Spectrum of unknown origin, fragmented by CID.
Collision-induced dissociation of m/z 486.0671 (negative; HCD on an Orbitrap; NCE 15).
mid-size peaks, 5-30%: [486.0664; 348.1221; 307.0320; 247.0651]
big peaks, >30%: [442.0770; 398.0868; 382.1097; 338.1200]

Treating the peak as [M-H]- leaves a neutral of 486.0671 + 1.0073 = 487.0744 Da.
Only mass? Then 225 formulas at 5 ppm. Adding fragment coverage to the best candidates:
C16H18FN7O6S2 -0.1 ppm, 100%
C12H23F2N3O11S2 +0.3 ppm, 100%
C18H21F4NO6S2 -0.5 ppm, 100%
C17H24Cl2FN3O6S -0.6 ppm, 100%
C23H21NO7S2 -3.2 ppm, 100%
Candidate C23H21NO7S2 preferred (-3.2 ppm, RDBE 14); candidates such as C16H18FN7O6S2 achieve the same coverage only with more heteroatom kinds.
Assign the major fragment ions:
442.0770 C22H20NO5S2-, loss of carbon dioxide (CO2)
398.0868 C21H20NO3S2-, loss of C2O4
382.1097 C21H20NO4S-, loss of C2O3S
Our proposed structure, COc1cc(C2c3sc(=O)[nH]c3SCC2(CC(=O)O)C(=O)O)ccc1OCc1ccccc1, matches the formula C23H21NO7S2.
